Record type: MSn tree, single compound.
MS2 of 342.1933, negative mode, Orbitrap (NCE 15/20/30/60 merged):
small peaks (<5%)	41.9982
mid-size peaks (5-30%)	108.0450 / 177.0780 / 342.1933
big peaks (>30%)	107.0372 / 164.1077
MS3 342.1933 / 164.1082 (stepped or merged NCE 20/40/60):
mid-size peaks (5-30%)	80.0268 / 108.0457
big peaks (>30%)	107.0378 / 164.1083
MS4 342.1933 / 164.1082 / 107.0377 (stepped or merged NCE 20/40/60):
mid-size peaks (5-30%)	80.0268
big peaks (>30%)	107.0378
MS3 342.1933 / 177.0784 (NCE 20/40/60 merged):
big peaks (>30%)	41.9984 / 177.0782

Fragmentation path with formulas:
C18H24N5O2-, minus C8H10N4O gives C10H14NO-, minus C4H9 gives C6H5NO-
C18H24N5O2-, minus C10H15NO gives C8H9N4O-
Which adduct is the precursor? [M-H]-
Anyone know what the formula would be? C18H25N5O2
Identify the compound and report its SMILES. Cc1nc2n(n1)CC(NC(=O)Nc1cccc(OCC(C)C)c1)CC2
